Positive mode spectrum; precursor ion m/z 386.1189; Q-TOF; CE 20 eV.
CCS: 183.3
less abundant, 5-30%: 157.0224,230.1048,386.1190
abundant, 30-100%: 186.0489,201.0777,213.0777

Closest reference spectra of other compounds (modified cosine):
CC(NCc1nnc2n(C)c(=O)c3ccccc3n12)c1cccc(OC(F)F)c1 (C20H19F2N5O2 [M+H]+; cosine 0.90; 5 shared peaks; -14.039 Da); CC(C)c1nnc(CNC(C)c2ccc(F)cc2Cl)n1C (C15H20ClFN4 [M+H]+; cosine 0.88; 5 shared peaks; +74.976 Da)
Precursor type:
[M+H]+
Deduce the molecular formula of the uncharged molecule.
C19H17ClFN5O
Structure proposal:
CC(NCc1nnc2n(C)c(=O)c3ccccc3n12)c1c(F)cccc1Cl
